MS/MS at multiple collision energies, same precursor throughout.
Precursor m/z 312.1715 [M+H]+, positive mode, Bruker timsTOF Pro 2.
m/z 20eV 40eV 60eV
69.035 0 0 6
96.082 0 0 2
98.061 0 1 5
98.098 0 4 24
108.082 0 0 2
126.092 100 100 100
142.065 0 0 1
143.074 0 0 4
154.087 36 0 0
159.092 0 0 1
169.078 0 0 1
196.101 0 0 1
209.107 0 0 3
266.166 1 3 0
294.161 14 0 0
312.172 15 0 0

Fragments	294.161 C18H20N3O+, 154.087 C8H12NO2+, 126.092 C7H12NO+, 98.098 C6H12N+
Formula	C18H21N3O2
Smiles	C(=O)(Nc1cc(C)cc2cccnc12)C(CC)N1CCCC1=O
Name	N-(6-methylquinolin-8-yl)-2-(2-oxopyrrolidin-1-yl)butanamide
